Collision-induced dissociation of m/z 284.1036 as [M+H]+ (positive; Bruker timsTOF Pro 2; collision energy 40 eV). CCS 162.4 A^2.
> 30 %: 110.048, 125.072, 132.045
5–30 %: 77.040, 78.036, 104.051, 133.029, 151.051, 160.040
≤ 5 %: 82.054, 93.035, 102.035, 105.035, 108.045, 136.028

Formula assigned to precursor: C15H14N3O3+. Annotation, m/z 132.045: C8H6NO+. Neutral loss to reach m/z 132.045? C7H8N2O2. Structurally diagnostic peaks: 77.040 = phenyl. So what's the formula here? C15H13N3O3. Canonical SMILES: COc1cccnc1NC(=O)Cc1noc2ccccc12.
